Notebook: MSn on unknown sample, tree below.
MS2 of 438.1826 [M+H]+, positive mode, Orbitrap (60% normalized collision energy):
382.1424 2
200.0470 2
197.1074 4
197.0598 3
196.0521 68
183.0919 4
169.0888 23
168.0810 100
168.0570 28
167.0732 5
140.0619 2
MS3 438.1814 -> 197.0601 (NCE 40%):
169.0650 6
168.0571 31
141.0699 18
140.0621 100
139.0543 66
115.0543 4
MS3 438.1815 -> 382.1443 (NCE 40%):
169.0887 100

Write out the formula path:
C27H24N3O3+ -(C14H15N3O)-> C13H9O2+
C27H24N3O3+ -(C2H4N2)-> C25H20NO3+
{"formula": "C27H23N3O3", "class": "Benzene and substituted derivatives / Biphenyls and derivatives", "smiles": "CN(Cc1cccc(-c2ccncc2)c1)C(=O)Oc1ccc(-c2ccc(C(N)=O)cc2)cc1"}
